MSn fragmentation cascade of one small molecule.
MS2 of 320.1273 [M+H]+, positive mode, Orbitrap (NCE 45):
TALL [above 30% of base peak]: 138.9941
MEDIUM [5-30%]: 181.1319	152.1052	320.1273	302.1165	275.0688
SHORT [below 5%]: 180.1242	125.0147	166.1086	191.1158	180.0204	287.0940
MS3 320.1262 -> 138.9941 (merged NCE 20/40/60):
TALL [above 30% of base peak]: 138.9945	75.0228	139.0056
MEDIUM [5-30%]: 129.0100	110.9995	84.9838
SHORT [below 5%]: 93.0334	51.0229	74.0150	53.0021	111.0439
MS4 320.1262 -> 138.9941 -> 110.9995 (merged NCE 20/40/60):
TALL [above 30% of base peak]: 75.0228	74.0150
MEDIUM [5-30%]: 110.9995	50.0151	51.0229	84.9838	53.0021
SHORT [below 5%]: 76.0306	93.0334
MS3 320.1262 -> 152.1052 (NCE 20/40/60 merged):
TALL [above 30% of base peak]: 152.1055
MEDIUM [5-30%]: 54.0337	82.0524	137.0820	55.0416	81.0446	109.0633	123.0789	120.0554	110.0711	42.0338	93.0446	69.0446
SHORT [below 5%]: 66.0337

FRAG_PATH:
C15H19ClN5O+ -(C8H15N5)-> C7H4ClO+ -(CO)-> C6H4Cl+
C15H19ClN5O+ -(C8H7ClNO)-> C7H12N4+
Which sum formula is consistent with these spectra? C15H18ClN5O. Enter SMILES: CN(C)c1ncc(NC(=O)c2ccccc2Cl)c(N(C)C)n1.
